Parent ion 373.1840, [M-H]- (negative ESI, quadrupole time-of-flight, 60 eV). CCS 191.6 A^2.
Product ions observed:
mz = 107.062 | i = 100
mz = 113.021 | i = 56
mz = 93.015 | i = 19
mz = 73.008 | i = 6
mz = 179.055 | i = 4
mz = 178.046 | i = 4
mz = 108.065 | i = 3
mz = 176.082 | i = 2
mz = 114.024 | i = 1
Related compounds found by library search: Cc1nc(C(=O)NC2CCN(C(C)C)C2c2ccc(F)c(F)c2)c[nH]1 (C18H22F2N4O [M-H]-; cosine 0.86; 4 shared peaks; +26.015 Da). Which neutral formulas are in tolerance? C20H24F2N4O (-1.4 ppm), C13H29F2N4O4P (+4.9 ppm), C19H29ClF2N2O (-6.3 ppm); 66 CHNOPSFCl formulas within 10 ppm. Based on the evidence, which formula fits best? C20H24F2N4O. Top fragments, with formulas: 113.021 C6H3F2-; 107.062 C6H7N2-; 93.015 C6H2F-. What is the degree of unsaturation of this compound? 10. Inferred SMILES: Cc1ncc(C(=O)NC2CCN(C(C)C)C2c2ccc(F)c(F)c2)c(C)n1.
